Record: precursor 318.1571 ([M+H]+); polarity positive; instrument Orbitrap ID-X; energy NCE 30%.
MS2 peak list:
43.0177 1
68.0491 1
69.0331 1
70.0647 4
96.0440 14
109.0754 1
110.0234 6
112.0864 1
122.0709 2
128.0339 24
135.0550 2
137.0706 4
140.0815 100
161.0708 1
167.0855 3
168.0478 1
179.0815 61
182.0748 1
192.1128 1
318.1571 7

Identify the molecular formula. C15H19N5O3. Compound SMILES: Cc1cc(C(=O)N2CCC(Oc3cncc(N(C)C)n3)C2)no1.
